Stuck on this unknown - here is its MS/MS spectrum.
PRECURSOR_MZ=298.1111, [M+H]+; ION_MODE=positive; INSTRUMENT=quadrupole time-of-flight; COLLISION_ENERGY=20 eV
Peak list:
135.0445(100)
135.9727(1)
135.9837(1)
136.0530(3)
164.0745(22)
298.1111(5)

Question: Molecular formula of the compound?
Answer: C14H19NO4S
Question: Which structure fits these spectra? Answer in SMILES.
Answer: c1cc(O)c(C(=O)N2CCC(C)S(=O)(=O)CC2)cc1C
